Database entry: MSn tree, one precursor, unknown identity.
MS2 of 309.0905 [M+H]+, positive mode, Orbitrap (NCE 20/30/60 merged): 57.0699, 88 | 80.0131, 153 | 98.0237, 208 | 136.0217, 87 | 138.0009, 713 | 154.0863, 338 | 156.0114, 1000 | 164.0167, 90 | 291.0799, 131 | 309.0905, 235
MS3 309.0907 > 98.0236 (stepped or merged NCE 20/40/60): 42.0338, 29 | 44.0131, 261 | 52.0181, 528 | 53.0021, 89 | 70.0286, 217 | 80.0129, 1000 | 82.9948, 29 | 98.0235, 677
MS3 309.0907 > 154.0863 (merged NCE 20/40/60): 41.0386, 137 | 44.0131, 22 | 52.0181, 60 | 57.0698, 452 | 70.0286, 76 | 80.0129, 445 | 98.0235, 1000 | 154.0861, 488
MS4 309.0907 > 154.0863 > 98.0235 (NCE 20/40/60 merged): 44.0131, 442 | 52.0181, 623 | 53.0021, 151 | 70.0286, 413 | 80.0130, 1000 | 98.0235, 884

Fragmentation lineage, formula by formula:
C14H17N2O4S+ -(C10H13NO2S)-> C4H4NO2+
C14H17N2O4S+ -(C6H5NO2S)-> C8H12NO2+ -(C4H8)-> C4H4NO2+
Neutral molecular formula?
C14H16N2O4S
Tentative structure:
CCCCN1C(=O)CC(Sc2ncccc2C(=O)O)C1=O
